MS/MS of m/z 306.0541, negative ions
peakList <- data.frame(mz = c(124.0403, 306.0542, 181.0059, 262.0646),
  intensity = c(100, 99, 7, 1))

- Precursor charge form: [M-H]-
- Proposed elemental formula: C15H14ClNO4
- Fragment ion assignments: 181.0059 C9H6ClO2-; 124.0403 C6H6NO2-
- Key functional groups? carboxylic acid; amide; benzene ring; furan; aryl chloride
- 2D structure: Cc1ccc(C(=O)NC(CC(=O)O)c2cccc(Cl)c2)o1
- Instrument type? Bruker timsTOF Pro 2
- Energy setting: 20 eV
- CCS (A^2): 176.9
